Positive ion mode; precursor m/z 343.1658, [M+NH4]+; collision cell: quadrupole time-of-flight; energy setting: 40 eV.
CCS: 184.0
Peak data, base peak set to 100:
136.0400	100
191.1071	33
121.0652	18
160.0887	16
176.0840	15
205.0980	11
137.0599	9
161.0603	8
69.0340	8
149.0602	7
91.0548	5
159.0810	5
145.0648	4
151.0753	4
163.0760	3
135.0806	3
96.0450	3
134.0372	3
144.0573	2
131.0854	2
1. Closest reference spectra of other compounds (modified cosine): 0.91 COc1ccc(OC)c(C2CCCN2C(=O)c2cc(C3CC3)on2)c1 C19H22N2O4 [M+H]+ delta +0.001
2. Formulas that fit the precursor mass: C19H19NO4 (+1.7 ppm), C12H21F6NS (+6.4 ppm), C12H24FN3O2S2 (+7.9 ppm); 44 CHNOPSFCl formulas within 10 ppm
3. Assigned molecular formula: C19H19NO4
4. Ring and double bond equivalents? 11
5. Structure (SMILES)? N(C(=O)C1Cc2ccccc21)c1cc(C(=O)O)ccc1OC(C)C
